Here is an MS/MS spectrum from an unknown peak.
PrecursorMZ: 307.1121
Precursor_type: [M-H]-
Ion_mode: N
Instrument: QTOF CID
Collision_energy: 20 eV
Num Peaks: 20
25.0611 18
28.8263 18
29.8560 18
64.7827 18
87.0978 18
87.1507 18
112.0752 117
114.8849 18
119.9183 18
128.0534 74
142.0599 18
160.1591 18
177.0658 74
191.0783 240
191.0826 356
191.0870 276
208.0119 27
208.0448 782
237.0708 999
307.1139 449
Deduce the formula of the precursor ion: C15H19N2O3S-. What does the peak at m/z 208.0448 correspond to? C10H10NO2S-. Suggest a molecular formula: C15H20N2O3S. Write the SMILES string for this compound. COc1ccc(NC(=O)C2CSCN2C(=O)C(C)C)cc1.
